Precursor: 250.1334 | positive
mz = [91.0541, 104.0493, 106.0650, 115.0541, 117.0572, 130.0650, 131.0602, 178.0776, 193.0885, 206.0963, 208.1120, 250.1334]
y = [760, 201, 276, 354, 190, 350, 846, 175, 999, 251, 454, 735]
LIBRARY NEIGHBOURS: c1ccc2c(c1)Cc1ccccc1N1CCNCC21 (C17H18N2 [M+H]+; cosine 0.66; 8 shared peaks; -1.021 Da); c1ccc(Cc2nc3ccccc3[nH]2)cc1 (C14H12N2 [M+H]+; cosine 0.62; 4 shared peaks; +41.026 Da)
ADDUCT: [M+H]+
CANDIDATE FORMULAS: C6H13F2N9 (-0.3 ppm), C8H19N5O2S (+0.7 ppm), C8H16F5N3 (-1.3 ppm), C16H15N3 (-1.9 ppm)
FORMULA: C16H15N3
SMILES: NC1=NCC2c3ccccc3Cc3ccccc3N12
NAME: epinastine
INSTRUMENT: Orbitrap ID-X
COLLISION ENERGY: NCE 60%
